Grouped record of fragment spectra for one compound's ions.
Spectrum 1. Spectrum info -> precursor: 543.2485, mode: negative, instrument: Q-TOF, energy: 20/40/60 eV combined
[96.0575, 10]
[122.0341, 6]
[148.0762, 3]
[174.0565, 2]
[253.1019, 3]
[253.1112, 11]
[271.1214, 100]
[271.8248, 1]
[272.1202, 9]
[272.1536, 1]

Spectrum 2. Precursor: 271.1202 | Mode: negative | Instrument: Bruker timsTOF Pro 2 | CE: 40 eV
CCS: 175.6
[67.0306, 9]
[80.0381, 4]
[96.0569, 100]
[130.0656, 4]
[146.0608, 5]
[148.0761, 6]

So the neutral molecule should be 272.1279 from 543.2485 as [2M-H]-; 272.1275 from 271.1202 as [M-H]-.
1. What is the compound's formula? C14H16N4O2
2. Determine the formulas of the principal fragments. from the [2M-H]- precursor, 271.1214 C14H15N4O2-; 253.1112 C14H13N4O-; 122.0341 C5H4N3O-; 96.0575 C4H6N3-
3. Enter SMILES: O=C(NCc1cc[nH]n1)NC1c2ccccc2CC1O
